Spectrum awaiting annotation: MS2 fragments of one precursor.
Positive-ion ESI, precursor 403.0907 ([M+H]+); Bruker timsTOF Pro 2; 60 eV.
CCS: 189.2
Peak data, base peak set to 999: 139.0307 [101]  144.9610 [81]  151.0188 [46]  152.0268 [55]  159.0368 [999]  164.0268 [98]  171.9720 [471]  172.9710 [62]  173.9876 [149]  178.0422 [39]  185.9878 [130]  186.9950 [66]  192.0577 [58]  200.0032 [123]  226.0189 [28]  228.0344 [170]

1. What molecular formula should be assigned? C17H18Cl2F2N4O
2. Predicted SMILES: Cn1cc(C(=O)NC2CCCN(c3ccc(Cl)cc3Cl)C2)c(C(F)F)n1
